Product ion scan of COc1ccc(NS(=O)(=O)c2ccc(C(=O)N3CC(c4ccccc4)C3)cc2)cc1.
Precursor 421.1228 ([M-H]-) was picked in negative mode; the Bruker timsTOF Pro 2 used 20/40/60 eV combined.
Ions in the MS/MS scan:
mz,intensity
132.0459,7
148.0410,19
196.0077,6
236.1086,33
238.0750,3
252.1041,35
300.0713,57
302.0385,5
317.0613,3
406.1014,24
421.1233,100
